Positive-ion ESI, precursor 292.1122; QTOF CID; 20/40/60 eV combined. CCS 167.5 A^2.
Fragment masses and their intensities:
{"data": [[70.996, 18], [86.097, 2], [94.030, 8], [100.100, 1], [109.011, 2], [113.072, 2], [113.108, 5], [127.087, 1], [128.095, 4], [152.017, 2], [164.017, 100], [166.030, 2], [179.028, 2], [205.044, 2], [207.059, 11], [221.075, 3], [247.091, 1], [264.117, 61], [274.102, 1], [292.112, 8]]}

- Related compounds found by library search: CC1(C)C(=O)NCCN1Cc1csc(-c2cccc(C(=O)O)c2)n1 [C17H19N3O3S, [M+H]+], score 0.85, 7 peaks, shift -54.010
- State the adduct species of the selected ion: [M+H]+
- What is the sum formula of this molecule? C14H17N3O2S
- Main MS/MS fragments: 264.117 C13H18N3OS+; 207.059 C10H11N2OS+; 164.017 C8H6NOS+
- Structure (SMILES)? CCC1C(=O)NCCN1Cc1csc(-c2ccoc2)n1
- Record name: 3-ethyl-4-{[2-(furan-3-yl)-1,3-thiazol-4-yl]methyl}piperazin-2-one
